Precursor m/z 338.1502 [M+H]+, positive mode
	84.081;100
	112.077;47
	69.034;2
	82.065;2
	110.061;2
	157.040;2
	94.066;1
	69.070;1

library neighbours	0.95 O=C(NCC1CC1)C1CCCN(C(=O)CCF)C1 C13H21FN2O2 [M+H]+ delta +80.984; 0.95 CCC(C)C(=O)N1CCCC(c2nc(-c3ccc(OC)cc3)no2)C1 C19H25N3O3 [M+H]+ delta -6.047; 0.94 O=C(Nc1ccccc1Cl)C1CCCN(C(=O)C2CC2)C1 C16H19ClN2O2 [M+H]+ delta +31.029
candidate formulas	C19H19N3O3 (+0.8 ppm), C12H25ClN5O2P (-1.5 ppm), C8H22ClF2N7O3 (-3.4 ppm); 50 CHNOPSFCl formulas within 10 ppm
formula	C19H19N3O3
smiles	O=C(C1CC1)N1CCCC(c2nc(-c3cc4ccccc4o3)no2)C1
instrument	Bruker timsTOF Pro 2
collision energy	60 eV
ccs	177.5
